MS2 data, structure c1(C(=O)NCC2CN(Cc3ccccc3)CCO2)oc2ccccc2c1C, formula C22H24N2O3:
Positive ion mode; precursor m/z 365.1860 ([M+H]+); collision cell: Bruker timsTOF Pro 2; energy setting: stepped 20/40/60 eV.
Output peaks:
m/e          int [%]
91.055       100
98.061       12
103.055      3
143.082      17
159.045      21
190.123      9
365.187      95
CCS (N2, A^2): 195.1
